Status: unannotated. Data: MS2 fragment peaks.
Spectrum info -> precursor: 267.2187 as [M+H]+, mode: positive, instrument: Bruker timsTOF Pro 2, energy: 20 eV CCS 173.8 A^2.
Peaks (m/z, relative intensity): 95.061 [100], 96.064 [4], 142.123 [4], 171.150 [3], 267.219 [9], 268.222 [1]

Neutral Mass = 266.2107
Precursor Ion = C14H27N4O+
Formula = C14H26N4O
Rdbe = 4
Groups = secondary amine, tertiary amine, morpholine, imidazole
Smiles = CC(C)CN1CCOC(CNCc2cncn2C)C1
